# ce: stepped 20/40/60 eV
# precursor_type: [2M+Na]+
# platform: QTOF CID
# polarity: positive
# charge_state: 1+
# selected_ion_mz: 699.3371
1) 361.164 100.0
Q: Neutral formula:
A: C19H22N4O2
Q: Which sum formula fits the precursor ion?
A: C38H44N8NaO4+
Q: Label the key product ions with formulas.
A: 361.164 C19H22N4NaO2+
